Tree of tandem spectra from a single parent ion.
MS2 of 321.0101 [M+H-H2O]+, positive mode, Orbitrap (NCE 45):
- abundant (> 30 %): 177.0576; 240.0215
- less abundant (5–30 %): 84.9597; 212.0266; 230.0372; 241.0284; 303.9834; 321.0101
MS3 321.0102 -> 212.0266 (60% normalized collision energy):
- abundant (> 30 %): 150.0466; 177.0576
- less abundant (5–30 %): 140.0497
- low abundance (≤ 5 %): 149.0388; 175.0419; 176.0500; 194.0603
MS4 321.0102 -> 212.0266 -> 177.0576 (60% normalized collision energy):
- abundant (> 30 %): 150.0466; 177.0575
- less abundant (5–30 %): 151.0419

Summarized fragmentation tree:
C14H10ClN2O3S+ -(CH3NO3S)-> C13H7ClN+ -(Cl)-> C13H7N+
Q: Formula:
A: C14H11ClN2O4S
Q: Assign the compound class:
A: Isoindoles and derivatives / Isoindolines
Q: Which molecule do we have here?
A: chlorthalidone
Q: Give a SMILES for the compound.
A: NS(=O)(=O)c1cc(C2(O)NC(=O)c3ccccc32)ccc1Cl
